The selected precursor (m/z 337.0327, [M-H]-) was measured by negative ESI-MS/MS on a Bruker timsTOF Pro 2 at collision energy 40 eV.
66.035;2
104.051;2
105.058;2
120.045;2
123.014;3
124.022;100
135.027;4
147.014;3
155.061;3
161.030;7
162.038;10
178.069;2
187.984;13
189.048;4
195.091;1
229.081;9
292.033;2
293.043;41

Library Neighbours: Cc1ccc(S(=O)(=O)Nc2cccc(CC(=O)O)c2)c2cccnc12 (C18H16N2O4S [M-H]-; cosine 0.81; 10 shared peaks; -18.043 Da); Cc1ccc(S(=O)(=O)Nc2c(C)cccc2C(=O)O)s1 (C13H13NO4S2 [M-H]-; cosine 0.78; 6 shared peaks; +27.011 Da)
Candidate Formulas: C14H14N2O4S2 (+1.4 ppm), C17H11ClN4S (+2.0 ppm), C15H10N6S2 (-2.5 ppm), C11H18ClF3O2S2 (+3.2 ppm), C12H19O5PS2 (-3.5 ppm); 124 CHNOPSFCl formulas within 10 ppm
Formula: C14H14N2O4S2
Fragments: 293.043 C13H13N2O2S2-; 187.984 C6H6NO2S2-; 124.022 C6H6NS-
Neutral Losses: CO2 (carbon dioxide) to 293.043
Smiles: c1(NS(=O)(=O)c2cnc(C3CC3)s2)cccc(CC(=O)O)c1
Name: 2-[3-(2-cyclopropyl-1,3-thiazole-5-sulfonamido)phenyl]acetic acid
